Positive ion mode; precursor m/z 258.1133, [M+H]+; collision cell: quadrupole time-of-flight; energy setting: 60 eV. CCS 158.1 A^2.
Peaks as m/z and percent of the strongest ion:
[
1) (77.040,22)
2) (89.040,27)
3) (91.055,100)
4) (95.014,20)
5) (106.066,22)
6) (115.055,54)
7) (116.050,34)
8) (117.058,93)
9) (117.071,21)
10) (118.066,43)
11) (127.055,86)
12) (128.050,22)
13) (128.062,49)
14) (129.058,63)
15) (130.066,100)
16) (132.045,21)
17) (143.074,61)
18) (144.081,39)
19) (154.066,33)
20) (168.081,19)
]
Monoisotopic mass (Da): 257.1052. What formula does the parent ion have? C15H16NO3+. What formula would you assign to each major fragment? 130.066 C9H8N+, 117.058 C8H7N+, 91.055 C7H7+. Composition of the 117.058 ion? C8H7N+. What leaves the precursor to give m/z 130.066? C6H8O3. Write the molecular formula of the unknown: C15H15NO3. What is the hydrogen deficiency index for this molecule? 9. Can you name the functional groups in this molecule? carboxylic acid; amide; benzene ring. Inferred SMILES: c12ccccc1C1(CC1)CN2C(=O)C1(C(=O)O)CC1. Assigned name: 1-({1',2'-dihydrospiro[cyclopropane-1,3'-indol]-1'-yl}carbonyl)cyclopropane-1-carboxylic acid.
